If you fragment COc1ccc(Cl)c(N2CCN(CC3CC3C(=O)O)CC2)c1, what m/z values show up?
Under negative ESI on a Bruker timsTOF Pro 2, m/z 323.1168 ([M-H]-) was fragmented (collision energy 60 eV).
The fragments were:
90.036 0.06 (C6H4N-), 96.082 0.09 (C6H10N-), 105.021 0.15, 118.030 0.68 (C7H4NO-), 126.013 0.05 (C6H5ClN-), 131.039 0.13, 140.999 0.77, 147.055 0.04, 154.007 1.00 (C7H5ClNO-), 180.019 0.06, 182.040 0.05 (C9H9ClNO-).
